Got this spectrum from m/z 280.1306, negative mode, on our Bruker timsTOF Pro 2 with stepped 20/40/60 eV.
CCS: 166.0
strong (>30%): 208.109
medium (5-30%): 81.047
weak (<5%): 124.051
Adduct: [M-H]-. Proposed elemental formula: C13H19N3O4. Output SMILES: O=C(c1c[nH]c(C)n1)N(CCC(=O)O)CC1CCCO1.
